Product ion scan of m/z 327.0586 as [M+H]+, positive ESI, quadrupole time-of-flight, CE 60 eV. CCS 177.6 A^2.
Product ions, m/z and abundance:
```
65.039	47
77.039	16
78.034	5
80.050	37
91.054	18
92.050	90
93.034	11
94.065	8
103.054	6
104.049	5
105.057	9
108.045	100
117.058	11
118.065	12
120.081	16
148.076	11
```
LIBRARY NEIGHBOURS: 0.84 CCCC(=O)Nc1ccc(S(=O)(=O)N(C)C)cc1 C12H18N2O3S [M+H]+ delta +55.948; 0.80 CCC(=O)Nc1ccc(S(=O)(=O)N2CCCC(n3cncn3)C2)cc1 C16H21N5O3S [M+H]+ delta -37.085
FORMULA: C12H14N4O3S2
PRECURSOR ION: C12H15N4O3S2+
FRAGMENTS: 148.076 C9H10NO+; 120.081 C8H10N+; 118.065 C8H8N+; 117.058 C8H7N+; 105.057 C7H7N+; 94.065 C6H8N+; 92.050 C6H6N+; 77.039 C6H5+
SMILES: CCC(=O)Nc1ccc(S(=O)(=O)Nc2nnc(C)s2)cc1
